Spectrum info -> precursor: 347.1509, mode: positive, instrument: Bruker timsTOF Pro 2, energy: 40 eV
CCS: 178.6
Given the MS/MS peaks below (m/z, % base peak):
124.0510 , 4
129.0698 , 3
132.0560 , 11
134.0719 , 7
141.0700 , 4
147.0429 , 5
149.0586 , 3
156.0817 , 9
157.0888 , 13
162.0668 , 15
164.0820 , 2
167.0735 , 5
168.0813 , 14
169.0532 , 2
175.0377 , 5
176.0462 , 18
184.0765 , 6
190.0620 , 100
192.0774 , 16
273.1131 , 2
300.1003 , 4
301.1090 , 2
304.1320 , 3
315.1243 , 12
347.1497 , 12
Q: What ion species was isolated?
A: [M+H]+
Q: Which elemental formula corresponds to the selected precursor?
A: C20H19N4O2+
Q: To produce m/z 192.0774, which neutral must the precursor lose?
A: C11H9N
Q: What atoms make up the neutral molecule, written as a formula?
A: C20H18N4O2
Q: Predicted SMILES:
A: c12ccccc1cccc2N(C)C(=O)c1cnc2c(cnn2C)c1OC
Q: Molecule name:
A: 4-methoxy-N,1-dimethyl-N-(naphthalen-1-yl)-1H-pyrazolo[3,4-b]pyridine-5-carboxamide
